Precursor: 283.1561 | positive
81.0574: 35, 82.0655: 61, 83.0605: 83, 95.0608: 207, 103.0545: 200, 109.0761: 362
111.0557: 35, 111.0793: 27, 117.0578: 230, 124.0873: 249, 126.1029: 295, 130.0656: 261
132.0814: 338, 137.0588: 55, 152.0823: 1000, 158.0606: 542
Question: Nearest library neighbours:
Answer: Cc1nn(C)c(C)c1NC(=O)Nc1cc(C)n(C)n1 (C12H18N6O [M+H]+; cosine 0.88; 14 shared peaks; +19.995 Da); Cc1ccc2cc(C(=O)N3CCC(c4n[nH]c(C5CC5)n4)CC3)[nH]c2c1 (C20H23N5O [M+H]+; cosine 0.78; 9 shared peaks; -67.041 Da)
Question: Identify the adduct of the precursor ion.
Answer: [M+H]+
Question: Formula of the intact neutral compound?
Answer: C16H18N4O
Question: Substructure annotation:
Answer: amide, benzene ring, indole, pyrazole
Question: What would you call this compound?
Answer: 5-methyl-N-(1,3,5-trimethyl-1H-pyrazol-4-yl)-1H-indole-2-carboxamide
Question: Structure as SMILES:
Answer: c1cc2[nH]c(C(=O)Nc3c(C)nn(C)c3C)cc2cc1C
Question: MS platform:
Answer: Bruker timsTOF Pro 2
Question: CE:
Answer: 40 eV
Question: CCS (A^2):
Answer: 177.7
